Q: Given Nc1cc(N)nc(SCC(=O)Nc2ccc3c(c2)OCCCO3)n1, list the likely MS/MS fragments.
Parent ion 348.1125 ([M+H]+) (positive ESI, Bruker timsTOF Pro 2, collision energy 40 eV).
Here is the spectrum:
over 30%: 155.0392	183.0340 | 5 to 30%: 126.0123	138.0123	96.0562	157.0351 | up to 5%: 185.0315
